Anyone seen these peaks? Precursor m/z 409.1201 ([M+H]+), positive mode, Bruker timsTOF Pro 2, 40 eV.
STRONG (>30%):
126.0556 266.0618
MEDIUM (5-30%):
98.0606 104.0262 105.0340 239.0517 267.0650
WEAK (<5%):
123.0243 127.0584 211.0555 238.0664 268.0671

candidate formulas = C23H13FN6O (-1.6 ppm), C22H17FN2O5 (+1.7 ppm), C12H18F2N8O4S (-2.8 ppm), C14H19ClF6N4O (-5.7 ppm), C9H17ClF4N10O2 (-7.9 ppm); 211 CHNOPSFCl formulas within 10 ppm
formula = C22H17FN2O5
fragments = 266.0618 C16H9FNO2+, 105.0340 C7H5O+, 98.0606 C5H8NO+
diagnostic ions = 105.0340 = benzoyl
smiles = O=C(OCCN1C(=O)CCC1=O)c1ccccc1-c1ncc(-c2ccc(F)cc2)o1
